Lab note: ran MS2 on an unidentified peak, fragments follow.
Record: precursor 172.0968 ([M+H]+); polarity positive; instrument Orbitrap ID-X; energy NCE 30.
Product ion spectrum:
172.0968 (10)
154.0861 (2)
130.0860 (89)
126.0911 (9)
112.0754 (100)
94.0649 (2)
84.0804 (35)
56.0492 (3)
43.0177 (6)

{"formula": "C8H13NO3", "smiles": "O=C(O)C1CCN(C(C)=O)CC1"}
